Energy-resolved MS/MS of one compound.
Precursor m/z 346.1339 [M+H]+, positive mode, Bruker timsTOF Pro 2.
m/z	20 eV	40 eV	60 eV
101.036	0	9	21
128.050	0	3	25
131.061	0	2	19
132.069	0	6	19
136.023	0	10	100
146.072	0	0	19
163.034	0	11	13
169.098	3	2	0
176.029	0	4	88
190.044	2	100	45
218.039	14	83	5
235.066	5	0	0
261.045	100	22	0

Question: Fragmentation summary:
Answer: 261.045 C11H9N4O2S+, 218.039 C10H8N3OS+, 190.044 C9H8N3S+, 176.029 C8H6N3S+, 146.072 C8H8N3+, 101.036 C3H5N2O2+
Question: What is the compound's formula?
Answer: C16H19N5O2S
Question: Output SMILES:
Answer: O=C(CSc1nncn1-c1ccccc1)NC(=O)NC1CCCC1
